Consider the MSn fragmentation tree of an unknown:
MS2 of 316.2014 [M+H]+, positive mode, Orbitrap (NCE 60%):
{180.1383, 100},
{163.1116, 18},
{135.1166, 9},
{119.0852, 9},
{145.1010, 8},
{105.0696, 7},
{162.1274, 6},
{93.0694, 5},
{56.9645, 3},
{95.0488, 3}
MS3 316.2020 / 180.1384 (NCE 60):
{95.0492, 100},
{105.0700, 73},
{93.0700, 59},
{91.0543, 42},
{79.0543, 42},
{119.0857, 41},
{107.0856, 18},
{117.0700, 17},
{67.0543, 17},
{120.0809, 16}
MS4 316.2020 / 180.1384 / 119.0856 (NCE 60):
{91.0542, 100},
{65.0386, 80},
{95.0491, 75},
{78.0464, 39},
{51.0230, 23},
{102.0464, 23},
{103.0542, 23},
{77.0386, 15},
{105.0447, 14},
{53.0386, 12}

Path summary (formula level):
C18H26N3O2+, minus C7H8N2O gives C11H18NO+, minus C2H7NO gives C9H11+
What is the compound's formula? C18H25N3O2. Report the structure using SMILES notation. N#CC1CC2CC2N1C(=O)C(N)C12CC3CC(CC(O)(C3)C1)C2. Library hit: Saxagliptin.
